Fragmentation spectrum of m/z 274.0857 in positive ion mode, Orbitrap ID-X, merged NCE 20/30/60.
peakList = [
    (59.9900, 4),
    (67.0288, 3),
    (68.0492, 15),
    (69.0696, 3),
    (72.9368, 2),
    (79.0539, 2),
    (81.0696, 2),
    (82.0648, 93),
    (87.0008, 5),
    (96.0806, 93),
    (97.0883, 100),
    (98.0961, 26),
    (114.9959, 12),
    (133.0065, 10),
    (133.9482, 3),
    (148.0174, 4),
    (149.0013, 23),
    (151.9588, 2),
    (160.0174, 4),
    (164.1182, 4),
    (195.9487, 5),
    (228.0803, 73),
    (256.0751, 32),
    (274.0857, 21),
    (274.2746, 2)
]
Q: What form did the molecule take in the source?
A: [M+H]+
Q: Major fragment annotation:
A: 256.0751 C10H14N3O3S+; 228.0803 C9H14N3O2S+; 114.9959 C3H3N2OS+; 98.0961 C6H12N+; 97.0883 C6H11N+; 96.0806 C6H10N+; 82.0648 C5H8N+; 68.0492 C4H6N+
Q: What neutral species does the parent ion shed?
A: H2O (water) to 256.0751, CH2O2 (formic acid (or H2O + CO)) to 228.0803
Q: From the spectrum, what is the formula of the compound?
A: C10H15N3O4S
Q: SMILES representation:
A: CCC1(C(=O)O)CCN(S(=O)(=O)c2cnc[nH]2)C1
